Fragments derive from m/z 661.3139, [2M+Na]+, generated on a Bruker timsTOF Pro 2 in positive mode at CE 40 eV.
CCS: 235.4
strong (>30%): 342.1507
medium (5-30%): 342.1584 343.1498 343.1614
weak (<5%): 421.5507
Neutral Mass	319.1620
Formula	C13H20F3N5O
Fragments	342.1507 C13H20F3N5NaO+
Rdbe	5
